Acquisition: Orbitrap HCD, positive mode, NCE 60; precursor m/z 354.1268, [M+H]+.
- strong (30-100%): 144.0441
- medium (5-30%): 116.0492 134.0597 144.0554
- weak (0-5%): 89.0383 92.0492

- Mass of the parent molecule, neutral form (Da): 353.1198
- What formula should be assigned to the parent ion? C19H20N3O2S+
- What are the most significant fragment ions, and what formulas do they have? 144.0441 C9H6NO+, 116.0492 C8H6N+
- Write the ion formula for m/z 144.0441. C9H6NO+
- Anyone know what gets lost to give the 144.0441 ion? C10H14N2OS
- Chemical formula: C19H19N3O2S
- What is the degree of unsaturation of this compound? 12
- Contained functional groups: amide, benzene ring, indole, pyrrolidine, thiophene
- SMILES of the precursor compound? O=C(Cc1ccsc1)NC1CCN(C(=O)c2ccc3cc[nH]c3c2)C1
